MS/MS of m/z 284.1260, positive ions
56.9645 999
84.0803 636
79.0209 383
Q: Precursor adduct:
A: [M+Na]+
Q: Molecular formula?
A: C15H19NO3
Q: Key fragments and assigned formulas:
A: 84.0803 C5H10N+
Q: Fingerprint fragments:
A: 84.0803 = tetrahydropyridinium (piperidine type)
Q: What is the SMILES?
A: Cc1cc(C)cc(C(=O)N2CCCCC2C(=O)O)c1
Q: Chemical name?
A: 1-(3,5-DIMETHYLBENZOYL)PIPERIDINE-2-CARBOXYLIC ACID
Q: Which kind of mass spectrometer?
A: Orbitrap ID-X
Q: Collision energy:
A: NCE 60
